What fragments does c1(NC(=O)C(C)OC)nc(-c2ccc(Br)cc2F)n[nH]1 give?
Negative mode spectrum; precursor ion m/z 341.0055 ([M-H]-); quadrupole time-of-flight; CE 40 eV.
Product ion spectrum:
+++ (>30%):
254.969
++ (5-30%):
78.919, 246.056
+ (<5%):
176.050, 234.963, 280.947, 341.005
